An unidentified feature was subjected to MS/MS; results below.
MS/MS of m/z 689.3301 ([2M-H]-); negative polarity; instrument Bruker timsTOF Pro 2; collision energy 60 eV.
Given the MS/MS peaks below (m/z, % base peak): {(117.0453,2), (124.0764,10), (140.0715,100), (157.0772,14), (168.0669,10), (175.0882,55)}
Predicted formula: C18H23N3O4
Give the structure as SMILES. CC1(C)C(=O)Nc2ccccc2N1C(=O)CN1CCCC(C(=O)O)C1
State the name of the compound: 1-[2-(2,2-dimethyl-3-oxo-1,2,3,4-tetrahydroquinoxalin-1-yl)-2-oxoethyl]piperidine-3-carboxylic acid
